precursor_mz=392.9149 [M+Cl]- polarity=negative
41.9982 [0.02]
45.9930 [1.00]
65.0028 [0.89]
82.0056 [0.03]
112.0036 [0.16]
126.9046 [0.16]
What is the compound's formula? C11H7IN2O4
Major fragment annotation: 126.9046 I-, 112.0036 C4H2NO3-, 65.0028 C4HO-, 45.9930 NO2-
Is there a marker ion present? 126.9046 = iodide
Moieties: amide, nitro, benzene ring, furan
Elucidated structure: O=C(Nc1ccc(I)cc1)c1ccc([N+](=O)[O-])o1
Instrument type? Orbitrap ID-X
Energy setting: 60% (normalized)
